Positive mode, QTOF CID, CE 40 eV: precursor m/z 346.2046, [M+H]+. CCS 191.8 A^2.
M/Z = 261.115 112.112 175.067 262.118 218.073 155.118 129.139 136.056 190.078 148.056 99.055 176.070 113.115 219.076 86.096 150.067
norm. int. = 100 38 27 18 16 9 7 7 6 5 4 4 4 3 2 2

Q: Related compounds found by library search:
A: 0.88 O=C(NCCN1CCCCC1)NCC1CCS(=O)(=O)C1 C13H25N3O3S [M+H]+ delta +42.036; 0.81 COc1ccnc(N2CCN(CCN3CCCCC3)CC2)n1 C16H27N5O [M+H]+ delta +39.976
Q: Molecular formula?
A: C18H24FN5O
Q: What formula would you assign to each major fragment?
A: 261.115 C13H14FN4O+; 175.067 C10H8FN2+; 112.112 C7H14N+
Q: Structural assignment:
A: Cc1c(NC(=O)NCCN2CCC(C)C2)cnn1-c1ccc(F)cc1
